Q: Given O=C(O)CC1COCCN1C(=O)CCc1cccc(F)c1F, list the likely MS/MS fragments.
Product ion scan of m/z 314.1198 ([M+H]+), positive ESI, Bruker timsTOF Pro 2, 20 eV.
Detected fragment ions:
           peak_mz Relative intensity
            86.060                 27
           128.071                  2
           141.052                 20
           146.082                100
           169.047                  8
           254.099                 74
           296.111                 45
           314.120                 16
